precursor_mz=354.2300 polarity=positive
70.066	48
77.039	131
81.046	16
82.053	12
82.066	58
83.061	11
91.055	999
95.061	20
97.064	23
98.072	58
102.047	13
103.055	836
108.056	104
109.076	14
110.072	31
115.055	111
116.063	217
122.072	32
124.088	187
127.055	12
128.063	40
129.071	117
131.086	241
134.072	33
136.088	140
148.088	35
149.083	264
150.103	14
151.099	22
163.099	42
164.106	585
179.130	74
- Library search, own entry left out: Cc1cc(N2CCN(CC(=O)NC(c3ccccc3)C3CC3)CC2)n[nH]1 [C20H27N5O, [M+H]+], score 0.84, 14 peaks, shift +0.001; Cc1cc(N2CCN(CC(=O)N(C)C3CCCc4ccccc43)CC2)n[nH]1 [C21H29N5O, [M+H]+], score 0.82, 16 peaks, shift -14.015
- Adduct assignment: [M+H]+
- Formula: C20H27N5O
- Motif-indicating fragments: 77.039 = phenyl
- Can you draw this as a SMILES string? Cc1cc(N2CCN(CC(=O)NC3(c4ccccc4)CCC3)CC2)n[nH]1
- Instrument: Bruker timsTOF Pro 2
- Which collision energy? 60 eV
- Collision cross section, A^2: 192.2
